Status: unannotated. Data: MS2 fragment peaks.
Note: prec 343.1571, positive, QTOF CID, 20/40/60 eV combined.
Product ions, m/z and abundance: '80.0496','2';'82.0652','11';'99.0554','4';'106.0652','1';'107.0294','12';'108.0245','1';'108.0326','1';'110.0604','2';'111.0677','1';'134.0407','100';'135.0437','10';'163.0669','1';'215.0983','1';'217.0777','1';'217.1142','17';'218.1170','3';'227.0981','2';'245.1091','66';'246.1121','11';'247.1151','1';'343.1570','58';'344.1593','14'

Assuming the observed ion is [M+H]+, M is 343.1571 - 1.0073 = 342.1498 Da.
There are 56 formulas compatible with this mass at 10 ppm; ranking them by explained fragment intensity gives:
C18H19FN4O2 +1.8 ppm, 95%
C11H16F2N10O +6.3 ppm, 94%
C13H20ClFN8 +4.3 ppm, 90%
C13H22N6O3S +7.1 ppm, 90%
The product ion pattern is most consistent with C18H19FN4O2 (mass error +1.8 ppm, RDBE 11).
Assign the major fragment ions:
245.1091 C14H14FN2O+, loss of C4H6N2O
217.1142 C13H14FN2+, loss of C5H6N2O2
134.0407 C8H5FN+, loss of C10H15N3O2
107.0294 C7H4F+, loss of C11H16N4O2
99.0554 C4H7N2O+, loss of C14H13FN2O
82.0652 C5H8N+, loss of C13H12FN3O2
This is 1-[(4-cyano-2-fluorophenyl)methyl]-N-(5-methyl-1,2-oxazol-3-yl)piperidine-4-carboxamide (C18H19FN4O2): Cc1cc(NC(=O)C2CCN(Cc3ccc(C#N)cc3F)CC2)no1
